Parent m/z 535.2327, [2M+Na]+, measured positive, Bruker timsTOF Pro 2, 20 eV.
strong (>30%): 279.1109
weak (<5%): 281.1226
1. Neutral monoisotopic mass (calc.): 256.1212
2. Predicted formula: C15H16N2O2
3. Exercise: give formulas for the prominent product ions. 279.1109 C15H16N2NaO2+
